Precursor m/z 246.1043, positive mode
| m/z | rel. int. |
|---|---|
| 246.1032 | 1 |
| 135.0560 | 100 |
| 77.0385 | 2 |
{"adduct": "[M+H]+", "candidate_formulas": "C13H12FN3O (+2.4 ppm), C11H17FNO2P (-4.4 ppm), C8H12F5N3 (+7.7 ppm); 14 CHNOPSFCl formulas within 10 ppm", "formula": "C13H12FN3O", "fragments": "135.0560 C7H7N2O+", "rdbe": "9", "smiles": "[nH]1nc(C(=O)Nc2cccc(F)c2)cc1C1CC1", "instrument": "Bruker timsTOF Pro 2", "collision_energy": "20 eV", "ccs": "156.1"}
